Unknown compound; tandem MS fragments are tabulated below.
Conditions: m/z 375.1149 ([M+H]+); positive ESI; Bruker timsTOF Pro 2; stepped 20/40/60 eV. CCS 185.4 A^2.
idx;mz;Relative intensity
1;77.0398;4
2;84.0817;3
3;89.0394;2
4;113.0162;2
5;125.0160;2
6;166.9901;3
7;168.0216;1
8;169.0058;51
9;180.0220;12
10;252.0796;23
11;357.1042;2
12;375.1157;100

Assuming [M+H]+, what neutral mass results? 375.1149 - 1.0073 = 374.1076 Da.
136 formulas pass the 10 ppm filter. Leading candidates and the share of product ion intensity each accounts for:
C9H14F4N8O4 +0.6 ppm, 100%
C15H15FN8OS +0.7 ppm, 100%
C14H22N4O4S2 -1.7 ppm, 100%
C16H23ClN2O4S +2.5 ppm, 100%
Spectrum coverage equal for C16H23ClN2O4S and C9H14F4N8O4. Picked C16H23ClN2O4S, +2.5 ppm, RDBE 6.
Fragment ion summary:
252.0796 C13H15ClNO2+, loss of C3H9NO2S
180.0220 C9H7ClNO+, loss of C7H17NO3S
169.0058 C8H6ClO2+, loss of C8H18N2O2S
77.0398 C6H5+, loss of C10H19ClN2O4S; phenyl
Substructure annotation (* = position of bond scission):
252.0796 *C1CCN(Cc2c(Cl)cccc2C(=O)O)CC1
169.0058 *Cc1c(Cl)cccc1C(=O)O
These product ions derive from CCCS(=O)(=O)NC1CCN(Cc2c(Cl)cccc2C(=O)O)CC1, molecular formula C16H23ClN2O4S.
